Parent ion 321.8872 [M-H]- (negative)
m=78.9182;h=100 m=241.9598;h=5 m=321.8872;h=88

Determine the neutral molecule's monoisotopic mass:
322.8945
Molecular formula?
C12H7Br2N
Fragment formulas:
78.9182 Br-
Rings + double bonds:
9
What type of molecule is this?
Benzene and substituted derivatives
Origin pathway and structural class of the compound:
Alkaloids; Tryptophan alkaloids
Known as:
2,7-dibromo-9H-carbazole
Structural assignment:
Brc1ccc2c(c1)[nH]c1cc(Br)ccc12
Which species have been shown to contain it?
Kyrtuthrix maculans
Instrument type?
Orbitrap ID-X
CE:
merged NCE 20/60
